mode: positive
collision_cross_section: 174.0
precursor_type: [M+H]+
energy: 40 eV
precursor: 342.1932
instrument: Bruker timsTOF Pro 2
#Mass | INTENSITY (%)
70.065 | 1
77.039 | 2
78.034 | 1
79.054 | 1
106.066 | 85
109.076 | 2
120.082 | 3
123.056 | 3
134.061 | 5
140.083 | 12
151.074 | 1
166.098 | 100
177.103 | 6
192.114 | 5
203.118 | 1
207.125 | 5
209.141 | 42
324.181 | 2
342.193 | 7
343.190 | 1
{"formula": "C18H23N5O2", "smiles": "COc1cc(C)nc(N2CCN(C(=O)CCc3ccncc3)CC2)n1"}
